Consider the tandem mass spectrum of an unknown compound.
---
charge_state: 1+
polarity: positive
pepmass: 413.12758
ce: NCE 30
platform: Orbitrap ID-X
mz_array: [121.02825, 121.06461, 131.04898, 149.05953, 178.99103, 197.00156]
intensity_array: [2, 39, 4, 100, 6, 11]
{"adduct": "[M+H]+", "formula": "C20H20N4O4S", "smiles": "c1ccc(C(=O)N2CCN(C(=O)c3cnc4sccn4c3=O)CC2)c(OCC)c1"}
